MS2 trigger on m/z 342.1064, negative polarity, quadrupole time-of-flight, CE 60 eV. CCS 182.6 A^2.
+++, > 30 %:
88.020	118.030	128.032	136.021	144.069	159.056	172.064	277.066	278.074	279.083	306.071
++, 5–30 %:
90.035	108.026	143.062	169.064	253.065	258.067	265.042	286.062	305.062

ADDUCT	[M-H]-
NEUTRAL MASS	343.1132
FORMULA	C18H15F2N3O2
PRECURSOR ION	C18H14F2N3O2-
FRAGMENTS	144.069 C9H8N2-; 136.021 C7H3FNO-; 128.032 C6H4F2N-
SMILES	COc1cccc(-c2nc(C(=O)Nc3ccc(F)cc3F)c(C)[nH]2)c1
